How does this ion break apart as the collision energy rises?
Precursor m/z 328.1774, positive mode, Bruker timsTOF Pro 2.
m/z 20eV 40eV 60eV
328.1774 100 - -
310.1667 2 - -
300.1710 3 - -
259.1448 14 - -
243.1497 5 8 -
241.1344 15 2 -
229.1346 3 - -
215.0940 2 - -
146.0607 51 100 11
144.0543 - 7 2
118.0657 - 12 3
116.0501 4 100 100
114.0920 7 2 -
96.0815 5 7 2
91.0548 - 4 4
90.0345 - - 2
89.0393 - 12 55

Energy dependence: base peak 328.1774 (C17H22N5O2+) at low CE -> 116.0501 (C8H6N+) at high CE.
1. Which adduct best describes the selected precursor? [M+H]+
2. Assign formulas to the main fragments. 259.1448 C15H19N2O2+, 241.1344 C15H17N2O+, 146.0607 C9H8NO+, 118.0657 C8H8N+, 116.0501 C8H6N+, 89.0393 C7H5+
3. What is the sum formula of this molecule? C17H21N5O2
4. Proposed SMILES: COc1ccc(C#N)cc1CN1CCCC(O)(Cn2ccnn2)C1
